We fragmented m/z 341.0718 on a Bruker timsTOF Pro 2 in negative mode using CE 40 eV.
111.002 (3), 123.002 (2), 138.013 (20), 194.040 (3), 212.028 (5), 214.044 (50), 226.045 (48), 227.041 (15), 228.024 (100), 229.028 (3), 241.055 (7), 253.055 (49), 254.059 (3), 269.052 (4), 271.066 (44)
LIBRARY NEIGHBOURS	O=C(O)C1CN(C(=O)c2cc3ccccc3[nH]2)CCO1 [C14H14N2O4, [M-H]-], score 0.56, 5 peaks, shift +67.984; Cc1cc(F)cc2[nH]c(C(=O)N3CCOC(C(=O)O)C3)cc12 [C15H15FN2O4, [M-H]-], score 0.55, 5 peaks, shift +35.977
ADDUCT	[M-H]-
FORMULA	C16H14N4O3S
PRECURSOR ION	C16H13N4O3S-
FRAGMENTS	253.055 C13H9N4S-, 226.045 C12H8N3S-, 214.044 C11H8N3S-
SMILES	O=C(O)C1CN(c2ncnc3c(-c4ccccc4)nsc23)CCO1
